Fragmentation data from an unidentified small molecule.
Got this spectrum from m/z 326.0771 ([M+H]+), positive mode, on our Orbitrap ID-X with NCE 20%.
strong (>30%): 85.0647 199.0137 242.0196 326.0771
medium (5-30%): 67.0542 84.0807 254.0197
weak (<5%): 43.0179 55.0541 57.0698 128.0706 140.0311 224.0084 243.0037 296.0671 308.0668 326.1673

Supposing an [M+H]+ ion, M works out to 326.0771 - 1.0073 = 325.0698 Da.
Of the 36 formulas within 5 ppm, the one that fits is C14H13F2N3O2S (+0.5 ppm, RDBE 9).
Interpreting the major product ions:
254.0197 C10H6F2N3OS+, loss of C4H8O
242.0196 C9H6F2N3OS+, loss of C5H8O
199.0137 C8H5F2N2S+, loss of C6H9NO2
85.0647 C5H9O+, loss of C9H5F2N3OS
67.0542 C5H7+, loss of C9H7F2N3O2S
Putative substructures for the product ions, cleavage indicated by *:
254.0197 *CNC(=O)c1nnc(-c2c(F)cccc2F)s1
242.0196 *NC(=O)c1nnc(-c2c(F)cccc2F)s1
199.0137 *c1nnc(-c2c(F)cccc2F)s1
85.0647 *CC1CCCO1
It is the C14H13F2N3O2S compound drawn as c1ccc(F)c(-c2nnc(C(=O)NCC3CCCO3)s2)c1F.
